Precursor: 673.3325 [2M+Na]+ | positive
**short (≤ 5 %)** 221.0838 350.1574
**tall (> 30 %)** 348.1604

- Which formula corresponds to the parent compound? C17H27NO3S
- MS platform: Bruker timsTOF Pro 2
- CE: 60 eV
- CCS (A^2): 236.1
